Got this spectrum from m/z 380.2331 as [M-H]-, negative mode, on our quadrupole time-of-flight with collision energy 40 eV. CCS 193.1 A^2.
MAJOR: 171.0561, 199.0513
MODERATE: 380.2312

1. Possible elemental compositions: C23H31N3O2 (-3.3 ppm), C19H27N9 (+3.8 ppm), C15H33ClFN7O (-4.0 ppm); 31 CHNOPSFCl formulas within 10 ppm
2. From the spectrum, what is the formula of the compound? C23H31N3O2
3. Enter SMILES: O=C(CCc1nc2ccccc2c(=O)[nH]1)N1CCCC1CCC1CCCCC1
4. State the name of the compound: 2-{3-[2-(2-cyclohexylethyl)pyrrolidin-1-yl]-3-oxopropyl}-3,4-dihydroquinazolin-4-one
